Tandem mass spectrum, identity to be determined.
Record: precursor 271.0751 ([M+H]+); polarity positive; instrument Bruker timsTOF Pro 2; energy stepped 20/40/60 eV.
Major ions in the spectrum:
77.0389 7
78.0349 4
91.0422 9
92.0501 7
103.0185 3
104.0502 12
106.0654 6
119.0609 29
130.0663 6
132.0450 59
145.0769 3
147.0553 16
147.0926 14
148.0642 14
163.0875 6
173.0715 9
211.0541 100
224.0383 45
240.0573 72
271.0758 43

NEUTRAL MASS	270.0674
DIAGNOSTIC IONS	77.0389 = phenyl
FORMULA	C11H14N2O4S
SMILES	CONC(=O)c1ccc(N2CCCS2(=O)=O)cc1
